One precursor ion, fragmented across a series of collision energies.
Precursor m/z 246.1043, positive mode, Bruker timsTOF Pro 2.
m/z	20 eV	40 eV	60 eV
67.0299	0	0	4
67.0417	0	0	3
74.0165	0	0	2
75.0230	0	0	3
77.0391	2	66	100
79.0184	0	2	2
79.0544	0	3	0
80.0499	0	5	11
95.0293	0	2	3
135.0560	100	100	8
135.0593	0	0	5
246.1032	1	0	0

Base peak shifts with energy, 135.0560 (C7H7N2O+) first, then 77.0391 (C6H5+) at the top of the ramp.
1. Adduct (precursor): [M+H]+
2. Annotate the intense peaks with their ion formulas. 135.0560 C7H7N2O+, 77.0391 C6H5+
3. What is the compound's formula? C13H12FN3O
4. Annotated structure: c1c(C(=O)Nc2cccc(F)c2)n[nH]c1C1CC1
